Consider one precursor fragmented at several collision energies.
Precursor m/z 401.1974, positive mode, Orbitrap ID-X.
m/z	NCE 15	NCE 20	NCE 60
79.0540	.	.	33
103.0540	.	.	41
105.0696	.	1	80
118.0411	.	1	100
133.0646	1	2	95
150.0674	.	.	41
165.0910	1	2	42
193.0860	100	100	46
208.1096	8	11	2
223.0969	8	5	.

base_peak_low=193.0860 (C11H13O3+); base_peak_high=118.0411 (C8H6O+)
{"adduct": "[M+H-H2O]+", "formula": "C23H30O7", "class": "Lignans, neolignans and related compounds", "np_class": "Shikimates and Phenylpropanoids > Lignans > Neolignans", "name": "2-(4-Allyl-2,6-dimethoxyphenoxy)-1-(3,4,5-trimethoxyphenyl)-1-propanol", "smiles": "C=CCc1cc(OC)c(OC(C)C(O)c2cc(OC)c(OC)c(OC)c2)c(OC)c1", "reported_from": "Rhaphidophora decursiva"}
